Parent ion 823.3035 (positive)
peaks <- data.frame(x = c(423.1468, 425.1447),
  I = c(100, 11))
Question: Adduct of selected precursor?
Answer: [2M+Na]+
Question: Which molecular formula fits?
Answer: C20H24N4O3S
Question: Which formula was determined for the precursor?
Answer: C40H48N8NaO6S2+
Question: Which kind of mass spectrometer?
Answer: Bruker timsTOF Pro 2
Question: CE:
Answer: 40 eV
Question: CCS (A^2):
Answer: 270.0
